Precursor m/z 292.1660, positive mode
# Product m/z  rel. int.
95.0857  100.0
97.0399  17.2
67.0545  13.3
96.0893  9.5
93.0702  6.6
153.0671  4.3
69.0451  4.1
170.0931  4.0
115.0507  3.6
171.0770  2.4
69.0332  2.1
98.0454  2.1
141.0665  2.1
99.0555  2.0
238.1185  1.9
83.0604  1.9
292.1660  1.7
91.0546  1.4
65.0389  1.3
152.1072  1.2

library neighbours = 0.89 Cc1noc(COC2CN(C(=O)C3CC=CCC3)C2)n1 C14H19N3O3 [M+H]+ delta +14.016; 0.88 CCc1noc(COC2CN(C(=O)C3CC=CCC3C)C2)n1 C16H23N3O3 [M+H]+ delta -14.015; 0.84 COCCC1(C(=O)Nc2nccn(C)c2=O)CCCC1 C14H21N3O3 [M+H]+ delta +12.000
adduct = [M+H]+
candidate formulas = C15H21N3O3 (+1.5 ppm), C10H22ClN7O (+4.4 ppm), C10H21F4N3O2 (+6.0 ppm), C8H18FN9O2 (+6.8 ppm), C15H24ClF2N (+7.5 ppm); 14 CHNOPSFCl formulas within 10 ppm
formula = C15H21N3O3
smiles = Cc1noc(COC2CN(C(=O)C3CC=CCC3C)C2)n1
instrument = Bruker timsTOF Pro 2
collision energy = 40 eV
ccs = 166.1
